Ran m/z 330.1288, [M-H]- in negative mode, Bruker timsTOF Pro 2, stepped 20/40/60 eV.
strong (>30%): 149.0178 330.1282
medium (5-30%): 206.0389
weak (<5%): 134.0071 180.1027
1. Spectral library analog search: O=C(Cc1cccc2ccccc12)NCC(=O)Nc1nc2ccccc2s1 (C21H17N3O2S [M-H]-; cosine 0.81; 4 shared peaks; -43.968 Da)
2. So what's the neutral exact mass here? 331.1354
3. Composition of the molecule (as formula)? C17H21N3O2S
4. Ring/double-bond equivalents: 9
5. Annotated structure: O=C(CC1CCCCC1)NCC(=O)Nc1nc2ccccc2s1
